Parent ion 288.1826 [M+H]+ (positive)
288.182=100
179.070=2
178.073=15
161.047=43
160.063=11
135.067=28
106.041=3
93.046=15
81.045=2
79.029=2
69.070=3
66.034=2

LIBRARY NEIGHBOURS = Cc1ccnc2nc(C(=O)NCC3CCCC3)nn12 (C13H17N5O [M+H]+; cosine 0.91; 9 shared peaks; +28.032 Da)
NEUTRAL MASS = 287.1746
FORMULA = C15H21N5O
NAME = N-(3-cyclopentylpropyl)-7-methyl-[1,2,4]triazolo[1,5-a]pyrimidine-2-carboxamide
SMILES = Cc1ccnc2nc(C(=O)NCCCC3CCCC3)nn12
INSTRUMENT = Bruker timsTOF Pro 2
COLLISION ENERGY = 20/40/60 eV combined
CCS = 178.3
